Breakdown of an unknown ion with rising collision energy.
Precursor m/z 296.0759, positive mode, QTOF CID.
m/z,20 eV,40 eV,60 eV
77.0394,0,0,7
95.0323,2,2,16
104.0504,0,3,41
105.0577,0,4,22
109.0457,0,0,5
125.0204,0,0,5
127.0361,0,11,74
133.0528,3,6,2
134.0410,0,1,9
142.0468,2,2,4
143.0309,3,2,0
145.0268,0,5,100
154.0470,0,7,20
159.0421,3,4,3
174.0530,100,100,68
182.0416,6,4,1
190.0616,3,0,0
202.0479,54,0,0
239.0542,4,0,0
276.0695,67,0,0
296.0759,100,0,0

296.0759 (C12H9F3N5O+) is most intense at low collision energy but is overtaken by 145.0268 (C7H4F3+) at high collision energy.
1. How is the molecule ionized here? [M+H]+
2. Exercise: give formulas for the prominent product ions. 276.0695 C12H8F2N5O+; 202.0479 C9H7F3NO+; 174.0530 C8H7F3N+; 145.0268 C7H4F3+
3. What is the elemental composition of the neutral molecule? C12H8F3N5O
4. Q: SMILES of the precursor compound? FC(F)(F)c1ccc(NC(=O)Cn2cnnc2C#N)cc1
